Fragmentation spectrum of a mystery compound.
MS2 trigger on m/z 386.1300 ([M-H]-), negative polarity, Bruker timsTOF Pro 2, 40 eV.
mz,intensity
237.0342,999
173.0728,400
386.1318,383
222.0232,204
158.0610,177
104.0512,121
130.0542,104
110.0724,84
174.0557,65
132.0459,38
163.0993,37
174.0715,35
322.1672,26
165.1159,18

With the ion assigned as [M-H]-, the free molecule has mass 386.1300 + 1.0073 = 387.1373.
Elemental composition C18H21N5O3S (+2.0 ppm, RDBE 11), picked from 112 formulas within 10 ppm.
The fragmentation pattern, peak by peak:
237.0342 C10H9N2O3S-, loss of C8H11N3
222.0232 C10H8NO3S-, loss of C8H12N4
163.0993 C8H11N4-, loss of C10H9NO3S
158.0610 C10H8NO-, loss of C8H12N4O2S
110.0724 C5H8N3-, loss of C13H12N2O3S
Bond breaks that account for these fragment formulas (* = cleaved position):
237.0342 *NS(=O)(=O)c1ccc(-c2coc(C)n2)cc1
222.0232 *S(=O)(=O)c1ccc(-c2coc(C)n2)cc1
163.0993 *NC1CCc2nc(CC)nn2C1
158.0610 *c1ccc(-c2coc(C)n2)cc1
Spectrum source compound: CCc1nc2n(n1)CC(NS(=O)(=O)c1ccc(-c3coc(C)n3)cc1)CC2, C18H21N5O3S.
